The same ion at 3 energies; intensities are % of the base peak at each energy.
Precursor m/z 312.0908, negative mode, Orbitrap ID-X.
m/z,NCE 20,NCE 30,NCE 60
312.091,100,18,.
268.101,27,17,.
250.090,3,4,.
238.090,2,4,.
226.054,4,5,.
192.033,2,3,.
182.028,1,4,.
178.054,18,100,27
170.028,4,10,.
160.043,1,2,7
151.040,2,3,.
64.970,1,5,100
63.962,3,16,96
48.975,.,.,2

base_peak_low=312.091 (C14H18NO5S-); base_peak_high=64.970 (HO2S-)
1. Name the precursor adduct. [M-H]-
2. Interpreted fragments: 268.101 C13H18NO3S-, 178.054 C6H12NO3S-, 170.028 C7H8NO2S-, 64.970 HO2S-, 63.962 O2S-
3. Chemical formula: C14H19NO5S
4. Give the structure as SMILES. O=C(O)c1ccc(CS(=O)(=O)NCCC2CCCO2)cc1
